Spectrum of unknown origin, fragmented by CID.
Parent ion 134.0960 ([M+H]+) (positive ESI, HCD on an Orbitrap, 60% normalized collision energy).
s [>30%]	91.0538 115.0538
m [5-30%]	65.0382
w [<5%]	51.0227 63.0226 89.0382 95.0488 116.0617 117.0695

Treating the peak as [M+H]+ leaves a neutral of 134.0960 - 1.0073 = 133.0887 Da.
If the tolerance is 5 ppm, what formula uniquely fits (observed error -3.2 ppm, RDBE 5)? C9H11N
Assigned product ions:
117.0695 C9H9+, loss of ammonia (H3N)
116.0617 C9H8+, loss of H4N
91.0538 C7H7+, loss of C2H5N; benzyl/tropylium
89.0382 C7H5+, loss of C2H7N
Possible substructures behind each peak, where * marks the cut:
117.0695 *C1CC1c1ccccc1
116.0617 *C1CC1c1ccccc1
91.0538 *C(*)c1ccccc1
89.0382 *C(*)c1ccccc1
These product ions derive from NC1CC1c1ccccc1, molecular formula C9H11N.
Assigned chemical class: Organic nitrogen compounds > Organonitrogen compounds > Amines
